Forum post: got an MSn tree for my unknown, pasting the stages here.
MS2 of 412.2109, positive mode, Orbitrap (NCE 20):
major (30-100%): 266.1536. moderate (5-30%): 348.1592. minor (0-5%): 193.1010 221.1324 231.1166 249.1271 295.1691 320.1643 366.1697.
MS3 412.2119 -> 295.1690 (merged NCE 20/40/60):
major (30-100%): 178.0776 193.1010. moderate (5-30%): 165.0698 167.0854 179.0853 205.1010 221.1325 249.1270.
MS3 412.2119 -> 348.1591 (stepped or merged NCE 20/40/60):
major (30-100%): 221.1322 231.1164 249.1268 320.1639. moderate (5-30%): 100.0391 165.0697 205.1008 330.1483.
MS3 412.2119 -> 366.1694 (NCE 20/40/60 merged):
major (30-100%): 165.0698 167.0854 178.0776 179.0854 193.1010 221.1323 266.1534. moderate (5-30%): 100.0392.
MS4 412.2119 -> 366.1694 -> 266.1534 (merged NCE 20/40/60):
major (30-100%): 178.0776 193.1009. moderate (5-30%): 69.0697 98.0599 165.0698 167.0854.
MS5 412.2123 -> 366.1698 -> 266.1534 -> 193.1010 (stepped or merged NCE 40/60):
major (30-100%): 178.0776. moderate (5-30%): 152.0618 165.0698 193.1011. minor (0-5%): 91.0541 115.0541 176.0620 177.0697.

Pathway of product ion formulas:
C24H30NO5+ -(C4H7NO3)-> C20H23O2+
C24H30NO5+ -(C2H8O2)-> C22H22NO3+
C24H30NO5+ -(C2H6O)-> C22H24NO4+ -(C4H4O3)-> C18H20NO+ -(C3H7NO)-> C15H13+
What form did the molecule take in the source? [M+H]+
What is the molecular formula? C24H29NO5
Molecule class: Benzenoids > Benzene and substituted derivatives > Biphenyls and derivatives
Structure, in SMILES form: CCOC(=O)C(C)CC(Cc1ccc(-c2ccccc2)cc1)NC(=O)CCC(=O)O
So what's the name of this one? Sacubitril
